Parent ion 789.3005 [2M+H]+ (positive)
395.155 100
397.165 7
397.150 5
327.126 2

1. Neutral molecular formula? C21H22N4O2S
2. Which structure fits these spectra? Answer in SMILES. O=C(Nc1ccc(-c2cn3ccsc3n2)cc1)C1CCN(C(=O)C2CC2)CC1
3. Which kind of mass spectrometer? Bruker timsTOF Pro 2
4. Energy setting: 40 eV
5. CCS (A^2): 282.5
